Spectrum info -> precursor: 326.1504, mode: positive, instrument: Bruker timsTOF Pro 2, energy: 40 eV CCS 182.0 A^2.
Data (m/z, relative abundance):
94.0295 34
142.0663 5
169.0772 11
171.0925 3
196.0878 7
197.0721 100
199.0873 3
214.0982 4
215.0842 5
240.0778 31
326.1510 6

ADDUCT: [M+H]+
NEUTRAL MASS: 325.1426
PRECURSOR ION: C18H20N3O3+
FRAGMENTS: 240.0778 C13H10N3O2+; 197.0721 C12H9N2O+; 94.0295 C5H4NO+
FORMULA: C18H19N3O3
RDBE: 11
GROUPS: carboxylic acid, amide, benzene ring, pyrimidine
SMILES: Cc1nc(-c2ccccc2)ncc1C(=O)NC1CCCC1C(=O)O
